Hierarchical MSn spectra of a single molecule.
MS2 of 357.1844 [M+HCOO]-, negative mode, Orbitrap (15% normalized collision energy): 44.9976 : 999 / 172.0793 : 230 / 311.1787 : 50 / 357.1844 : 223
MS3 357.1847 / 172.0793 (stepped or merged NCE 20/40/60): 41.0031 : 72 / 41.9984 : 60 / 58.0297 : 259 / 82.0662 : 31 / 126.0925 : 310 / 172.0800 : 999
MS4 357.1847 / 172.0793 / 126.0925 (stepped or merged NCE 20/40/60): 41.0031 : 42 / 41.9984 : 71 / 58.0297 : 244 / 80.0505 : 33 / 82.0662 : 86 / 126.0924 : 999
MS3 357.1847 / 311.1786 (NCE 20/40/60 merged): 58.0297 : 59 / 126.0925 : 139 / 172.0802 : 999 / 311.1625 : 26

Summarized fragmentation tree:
C17H29N2O4S-, minus C9H15NO3 gives C8H14NOS-, minus CH2S gives C7H12NO-
C17H29N2O4S-, minus CH2O2 gives C16H27N2O2S-
FORMULA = C16H28N2O2S
SMILES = O=C(CCSCCC(=O)NC1CCCC1)NC1CCCC1
